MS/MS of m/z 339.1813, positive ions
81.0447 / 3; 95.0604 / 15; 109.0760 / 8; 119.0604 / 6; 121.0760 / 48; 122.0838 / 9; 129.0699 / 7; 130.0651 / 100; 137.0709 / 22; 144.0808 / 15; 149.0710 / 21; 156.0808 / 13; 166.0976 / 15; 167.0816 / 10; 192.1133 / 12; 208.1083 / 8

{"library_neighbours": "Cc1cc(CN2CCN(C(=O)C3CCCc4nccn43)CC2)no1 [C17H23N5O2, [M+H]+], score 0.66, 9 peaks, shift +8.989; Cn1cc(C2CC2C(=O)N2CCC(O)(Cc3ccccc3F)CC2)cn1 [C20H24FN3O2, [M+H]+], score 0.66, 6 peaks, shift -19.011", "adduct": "[M+H]+", "formula": "C19H22N4O2", "precursor_ion": "C19H23N4O2+", "fragments": "166.0976 C8H12N3O+, 149.0710 C8H9N2O+, 137.0709 C7H9N2O+, 130.0651 C9H8N+, 121.0760 C7H9N2+", "rdbe": "11", "groups": "amide; alcohol; benzene ring; indole; imidazole", "smiles": "O=C(NC(CO)Cc1c[nH]c2ccccc12)C1CCc2nccn2C1", "instrument": "Orbitrap ID-X", "collision_energy": "60% (normalized)"}
